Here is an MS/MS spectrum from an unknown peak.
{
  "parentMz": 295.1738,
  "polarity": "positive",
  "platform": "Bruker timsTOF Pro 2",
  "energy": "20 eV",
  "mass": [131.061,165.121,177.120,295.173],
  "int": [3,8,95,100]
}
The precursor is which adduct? [M+H]+. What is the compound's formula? C15H20F2N4. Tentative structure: FC(F)CN1CCCN(Cc2nc3ccccc3[nH]2)CC1.
